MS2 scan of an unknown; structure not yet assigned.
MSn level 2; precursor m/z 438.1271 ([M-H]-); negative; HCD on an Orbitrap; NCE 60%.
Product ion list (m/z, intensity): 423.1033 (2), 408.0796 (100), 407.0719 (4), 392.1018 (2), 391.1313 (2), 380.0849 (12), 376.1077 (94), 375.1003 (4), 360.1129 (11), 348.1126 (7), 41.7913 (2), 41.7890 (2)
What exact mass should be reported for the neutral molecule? 439.1354
Which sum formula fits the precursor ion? C26H20N3O2S-
Fragment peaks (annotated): 408.0796 C24H14N3O2S-, 380.0849 C23H14N3OS-, 360.1129 C24H14N3O-
Ion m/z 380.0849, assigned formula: C23H14N3OS-
Product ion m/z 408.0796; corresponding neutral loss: C2H6
Which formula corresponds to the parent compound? C26H21N3O2S
Calculate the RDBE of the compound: 18
What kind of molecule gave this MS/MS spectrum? Imidazoles
Groups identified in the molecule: methoxy; benzene ring; pyridine; imidazole
Which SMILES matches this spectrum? [O-][S+](C)c1ccc(-c2nc(-c3ccc4cc(OC)ccc4c3)c(-c3ccncc3)[nH]2)cc1
